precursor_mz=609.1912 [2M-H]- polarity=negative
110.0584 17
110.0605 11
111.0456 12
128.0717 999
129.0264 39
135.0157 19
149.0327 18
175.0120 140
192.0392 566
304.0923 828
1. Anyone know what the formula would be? C12H14F3N3O3
2. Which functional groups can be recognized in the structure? carboxylic acid, amide, pyrazole, trifluoromethyl
3. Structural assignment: O=C(Cn1ccc(C(F)(F)F)n1)NC1CCCC1C(=O)O
4. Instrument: Bruker timsTOF Pro 2
5. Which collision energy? 60 eV
6. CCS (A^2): 234.6
